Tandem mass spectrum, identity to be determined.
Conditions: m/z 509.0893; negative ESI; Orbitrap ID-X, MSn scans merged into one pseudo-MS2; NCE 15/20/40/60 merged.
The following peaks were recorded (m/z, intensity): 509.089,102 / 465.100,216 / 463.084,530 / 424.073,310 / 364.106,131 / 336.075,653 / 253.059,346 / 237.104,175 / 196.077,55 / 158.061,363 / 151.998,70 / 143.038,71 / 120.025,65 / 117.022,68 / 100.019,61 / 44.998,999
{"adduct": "[M+HCOO]-", "neutral_mass": "464.0930", "precursor_ion": "C22H17F4N4O4S-", "fragments": "465.100 C21H17F4N4O2S-; 463.084 C21H15F4N4O2S-; 158.061 C10H8NO-; 151.998 C7H3FNS-; 120.025 C7H3FN-", "neutral_losses": "CH2O2 (formic acid from the adduct) to 463.084", "formula": "C21H16F4N4O2S", "rdbe": "14", "class": "Imidazolidines", "groups": "amide; lactam; aniline nitrogen; nitrile; benzene ring; trifluoromethyl; aryl fluoride", "smiles": "CNC(=O)c1ccc(N2C(=S)N(c3ccc(C#N)c(C(F)(F)F)c3)C(=O)C2(C)C)cc1F", "name": "Enzalutamide"}
